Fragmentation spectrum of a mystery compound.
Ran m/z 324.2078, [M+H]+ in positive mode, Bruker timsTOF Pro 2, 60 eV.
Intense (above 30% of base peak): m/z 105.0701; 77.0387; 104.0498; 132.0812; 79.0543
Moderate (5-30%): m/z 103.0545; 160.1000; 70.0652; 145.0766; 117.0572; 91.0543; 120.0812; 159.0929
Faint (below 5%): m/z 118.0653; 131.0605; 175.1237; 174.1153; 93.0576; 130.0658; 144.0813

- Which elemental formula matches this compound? C20H25N3O
- Annotation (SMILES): CC(NC(=O)CN1CCN(c2ccccc2)CC1)c1ccccc1
